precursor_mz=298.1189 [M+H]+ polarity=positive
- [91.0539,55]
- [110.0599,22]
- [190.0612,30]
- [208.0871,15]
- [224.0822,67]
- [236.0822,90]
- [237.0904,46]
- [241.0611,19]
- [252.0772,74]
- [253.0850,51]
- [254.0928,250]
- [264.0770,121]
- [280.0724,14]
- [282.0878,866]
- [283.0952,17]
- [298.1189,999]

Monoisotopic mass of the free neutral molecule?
297.1113
Neutral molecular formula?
C16H15N3O3
Note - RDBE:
11
Write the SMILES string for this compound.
COc1cc2ncnc(Nc3cccc(O)c3)c2cc1OC
What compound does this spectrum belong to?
whi-p180
Instrument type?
Orbitrap ID-X
CE:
stepped or merged NCE 20/60
